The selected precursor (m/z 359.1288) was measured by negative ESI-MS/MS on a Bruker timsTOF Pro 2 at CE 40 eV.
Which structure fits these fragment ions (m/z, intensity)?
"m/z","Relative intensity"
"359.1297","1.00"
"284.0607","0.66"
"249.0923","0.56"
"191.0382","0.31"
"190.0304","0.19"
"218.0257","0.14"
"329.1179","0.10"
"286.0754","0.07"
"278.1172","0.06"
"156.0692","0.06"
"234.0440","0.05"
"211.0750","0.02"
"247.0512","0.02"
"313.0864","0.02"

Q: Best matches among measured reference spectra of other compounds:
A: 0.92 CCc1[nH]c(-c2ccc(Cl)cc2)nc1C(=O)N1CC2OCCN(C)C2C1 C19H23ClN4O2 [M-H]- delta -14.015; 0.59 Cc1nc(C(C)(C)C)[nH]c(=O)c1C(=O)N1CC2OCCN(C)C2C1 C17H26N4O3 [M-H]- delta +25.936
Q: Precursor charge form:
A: [M-H]-
Q: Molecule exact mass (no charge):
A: 360.1353
Q: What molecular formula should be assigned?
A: C18H21ClN4O2
Q: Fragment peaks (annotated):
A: 329.1179 C17H18ClN4O-, 286.0754 C15H13ClN3O-, 284.0607 C15H11ClN3O-, 191.0382 C10H8ClN2-, 156.0692 C10H8N2-
Q: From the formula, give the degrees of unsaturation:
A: 10
Q: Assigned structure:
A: Cc1[nH]c(-c2cccc(Cl)c2)nc1C(=O)N1CC2OCCN(C)C2C1
